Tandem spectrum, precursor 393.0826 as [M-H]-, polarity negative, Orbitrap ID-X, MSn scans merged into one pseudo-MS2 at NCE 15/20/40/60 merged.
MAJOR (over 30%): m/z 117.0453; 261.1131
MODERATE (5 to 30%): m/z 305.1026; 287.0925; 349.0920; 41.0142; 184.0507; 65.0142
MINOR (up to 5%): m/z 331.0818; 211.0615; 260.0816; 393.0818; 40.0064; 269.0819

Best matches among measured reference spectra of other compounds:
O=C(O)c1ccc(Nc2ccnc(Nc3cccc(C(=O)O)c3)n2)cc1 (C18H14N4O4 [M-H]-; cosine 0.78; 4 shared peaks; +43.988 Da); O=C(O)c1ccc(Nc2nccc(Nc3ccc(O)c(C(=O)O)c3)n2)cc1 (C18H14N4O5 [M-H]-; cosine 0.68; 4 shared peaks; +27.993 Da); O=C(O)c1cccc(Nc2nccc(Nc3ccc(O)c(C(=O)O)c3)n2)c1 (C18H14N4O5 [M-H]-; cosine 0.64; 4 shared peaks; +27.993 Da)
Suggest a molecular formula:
C19H14N4O6
Unsaturation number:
15
Predicted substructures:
carboxylic acid; aniline nitrogen; benzene ring; pyrimidine
Structure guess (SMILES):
c1ccc(C(=O)O)c(Nc2nc(Nc3ccccc3C(=O)O)cc(C(=O)O)n2)c1
